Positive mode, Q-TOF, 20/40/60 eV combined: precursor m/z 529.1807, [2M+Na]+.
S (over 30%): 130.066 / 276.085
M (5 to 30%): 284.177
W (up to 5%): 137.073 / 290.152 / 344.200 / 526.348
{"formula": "C12H15NO5", "precursor_ion": "C24H30N2NaO10+", "smiles": "Cc1cc(C(=O)N2CCOC(C(=O)O)C2)c(C)o1"}
